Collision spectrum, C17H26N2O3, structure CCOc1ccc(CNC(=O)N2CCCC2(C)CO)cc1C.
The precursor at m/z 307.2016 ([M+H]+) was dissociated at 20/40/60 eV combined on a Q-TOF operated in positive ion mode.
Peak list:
(121.066 100) "C8H9O+"
(142.087 69) "C7H12NO2+"
(116.108 45) "C6H14NO+"
(149.097 33) "C10H13O+"
(307.202 15) "C17H27N2O3+"
(98.097 13) "C6H12N+"
(77.039 10) "C6H5+"
(99.081 8) "C6H11O+"
Ion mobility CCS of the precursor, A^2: 183.5
